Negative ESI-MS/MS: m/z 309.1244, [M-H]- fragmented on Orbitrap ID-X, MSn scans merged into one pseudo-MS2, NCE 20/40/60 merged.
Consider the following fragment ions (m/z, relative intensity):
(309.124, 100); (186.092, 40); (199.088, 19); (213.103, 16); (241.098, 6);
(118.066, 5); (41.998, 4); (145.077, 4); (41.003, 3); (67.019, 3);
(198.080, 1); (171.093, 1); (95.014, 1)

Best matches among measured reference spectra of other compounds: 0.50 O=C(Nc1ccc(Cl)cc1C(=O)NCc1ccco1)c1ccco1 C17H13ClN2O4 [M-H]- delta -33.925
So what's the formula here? C18H18N2O3
Diagnostic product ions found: 41.998 = cyanate
Putative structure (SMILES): O=C(Nc1ccc2c(c1)CN(C(=O)c1ccco1)CC2)C1CC1
